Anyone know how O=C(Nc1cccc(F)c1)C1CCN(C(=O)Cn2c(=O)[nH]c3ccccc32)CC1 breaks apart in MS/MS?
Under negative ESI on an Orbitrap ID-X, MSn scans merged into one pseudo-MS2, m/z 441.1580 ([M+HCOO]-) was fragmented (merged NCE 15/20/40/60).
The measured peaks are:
m/z;Abundance
110.0409;289
117.0457;33
145.0406;1000
147.0563;29
173.0355;156
221.1098;284
395.1524;803
